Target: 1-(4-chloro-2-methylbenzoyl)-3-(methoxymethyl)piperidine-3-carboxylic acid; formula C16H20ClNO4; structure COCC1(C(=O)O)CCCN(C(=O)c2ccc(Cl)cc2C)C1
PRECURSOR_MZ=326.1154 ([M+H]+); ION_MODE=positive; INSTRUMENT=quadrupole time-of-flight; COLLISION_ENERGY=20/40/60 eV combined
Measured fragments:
89.039	5 [C7H5+]
99.000	3
124.076	4 [C7H10NO+]
125.016	42 [C7H6Cl+]
153.011	100 [C8H6ClO+]
156.102	4 [C8H14NO2+]
280.110	4 [C15H19ClNO2+]
308.104	13 [C16H19ClNO3+]
326.116	10 [C16H21ClNO4+]
CCS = 251.8
